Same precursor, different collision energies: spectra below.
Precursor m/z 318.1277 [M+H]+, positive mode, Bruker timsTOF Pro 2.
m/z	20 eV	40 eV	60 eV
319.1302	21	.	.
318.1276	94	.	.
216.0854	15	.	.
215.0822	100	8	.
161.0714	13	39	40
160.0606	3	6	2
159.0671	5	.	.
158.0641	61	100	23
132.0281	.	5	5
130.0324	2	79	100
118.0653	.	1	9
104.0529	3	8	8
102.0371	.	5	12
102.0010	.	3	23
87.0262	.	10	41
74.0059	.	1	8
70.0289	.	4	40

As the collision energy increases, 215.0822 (C12H11N2O2+) gives way to 130.0324 (C5H8NOS+) as the dominant ion.
{"fragments": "215.0822 C12H11N2O2+; 161.0714 C9H9N2O+; 158.0641 C7H12NOS+; 130.0324 C5H8NOS+; 102.0371 C4H8NS+; 102.0010 C3H4NOS+; 87.0262 C4H7S+; 70.0289 C3H4NO+", "formula": "C16H19N3O2S", "smiles": "Cc1cccc2c(=O)n(CCC(=O)N3CCSCC3)cnc12"}
